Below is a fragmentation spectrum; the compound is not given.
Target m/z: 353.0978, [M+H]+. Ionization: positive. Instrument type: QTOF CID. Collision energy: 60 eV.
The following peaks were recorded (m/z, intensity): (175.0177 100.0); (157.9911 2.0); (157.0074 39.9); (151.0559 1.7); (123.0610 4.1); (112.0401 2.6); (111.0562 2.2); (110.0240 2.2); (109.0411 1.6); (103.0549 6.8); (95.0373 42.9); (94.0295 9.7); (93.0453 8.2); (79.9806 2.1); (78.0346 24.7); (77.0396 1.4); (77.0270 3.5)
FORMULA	C16H17FN2O4S
SMILES	CCOc1ccc(S(=O)(=O)NC2CCOc3ccc(F)cc32)cn1
